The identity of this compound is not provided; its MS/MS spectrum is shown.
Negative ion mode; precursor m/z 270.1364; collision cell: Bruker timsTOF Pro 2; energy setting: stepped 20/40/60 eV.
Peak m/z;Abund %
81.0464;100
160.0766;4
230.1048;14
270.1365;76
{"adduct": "[M-H]-", "neutral_mass": "271.1433", "fragments": "230.1048 C11H12N5O-, 160.0766 C10H10NO-", "formula": "C14H17N5O", "rdbe": "9", "groups": "amide, benzene ring", "smiles": "Cc1ccc(C(=O)NC(C)c2nnnn2C2CC2)cc1"}
